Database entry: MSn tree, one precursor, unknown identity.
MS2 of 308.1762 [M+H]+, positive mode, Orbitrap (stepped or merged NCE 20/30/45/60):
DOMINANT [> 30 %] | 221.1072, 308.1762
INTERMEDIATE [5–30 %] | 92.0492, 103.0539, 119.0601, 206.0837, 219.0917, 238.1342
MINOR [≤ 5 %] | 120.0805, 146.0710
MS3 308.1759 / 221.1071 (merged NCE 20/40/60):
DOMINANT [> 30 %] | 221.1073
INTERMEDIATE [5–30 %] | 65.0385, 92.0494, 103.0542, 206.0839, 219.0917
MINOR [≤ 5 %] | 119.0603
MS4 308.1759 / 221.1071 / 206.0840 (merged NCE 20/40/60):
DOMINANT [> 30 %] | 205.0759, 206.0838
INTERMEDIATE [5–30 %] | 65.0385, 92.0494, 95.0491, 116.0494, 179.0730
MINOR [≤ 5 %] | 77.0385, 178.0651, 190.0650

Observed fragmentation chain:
C19H22N3O+, minus C4H9NO gives C15H13N2+, minus CH3 gives C14H10N2+
FORMULA	C19H21N3O
SMILES	CC(C)C(=O)NC(Cc1ccccc1)c1nc2ccccc2[nH]1
